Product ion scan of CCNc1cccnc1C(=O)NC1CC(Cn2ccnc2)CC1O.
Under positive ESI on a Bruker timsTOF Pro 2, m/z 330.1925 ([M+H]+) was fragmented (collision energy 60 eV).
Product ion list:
strong (>30%): 131.061 [C8H7N2+] 121.077 [C7H9N2+] 94.066 [C6H8N+]
medium (5-30%): 148.088 [C8H10N3+] 78.034 [C5H4N+] 93.045 [C5H5N2+] 104.050 [C7H6N+] 77.039 [C6H5+] 80.050 [C5H6N+] 119.061 [C7H7N2+] 120.057 [C6H6N3+] 149.072 [C8H9N2O+] 69.045 [C3H5N2+] 93.058 [C6H7N+]
weak (<5%): 96.081 [C6H10N+] 79.055 [C6H7+] 68.049 [C4H6N+] 120.069 [C7H8N2+] 67.054 [C5H7+] 79.042 [C5H5N+]
Ion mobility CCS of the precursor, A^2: 188.4
